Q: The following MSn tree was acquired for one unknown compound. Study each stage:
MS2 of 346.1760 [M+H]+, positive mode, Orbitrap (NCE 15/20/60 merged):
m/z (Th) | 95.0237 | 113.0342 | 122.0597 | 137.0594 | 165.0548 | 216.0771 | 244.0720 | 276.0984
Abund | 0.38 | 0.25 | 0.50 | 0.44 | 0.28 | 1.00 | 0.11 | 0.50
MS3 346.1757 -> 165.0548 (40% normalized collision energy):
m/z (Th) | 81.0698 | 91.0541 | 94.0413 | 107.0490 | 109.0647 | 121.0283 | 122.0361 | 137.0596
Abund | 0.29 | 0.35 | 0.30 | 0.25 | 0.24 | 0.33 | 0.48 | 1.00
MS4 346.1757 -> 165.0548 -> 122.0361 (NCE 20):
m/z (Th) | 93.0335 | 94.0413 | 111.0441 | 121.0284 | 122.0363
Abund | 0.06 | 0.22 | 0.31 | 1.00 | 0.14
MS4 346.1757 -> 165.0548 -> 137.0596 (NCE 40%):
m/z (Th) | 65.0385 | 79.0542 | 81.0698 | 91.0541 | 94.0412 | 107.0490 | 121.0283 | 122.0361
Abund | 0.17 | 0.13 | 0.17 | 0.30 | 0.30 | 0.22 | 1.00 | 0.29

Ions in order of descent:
C18H24N3O4+ -(C9H15N3O)-> C9H9O3+ -(C2H3O)-> C7H6O2+
C18H24N3O4+ -(C9H15N3O)-> C9H9O3+ -(CO)-> C8H9O2+
Molecular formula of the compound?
C18H23N3O4
Report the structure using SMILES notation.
CCC(CC)n1nccc1C(=O)NC(C(=O)OC)c1cccc(O)c1
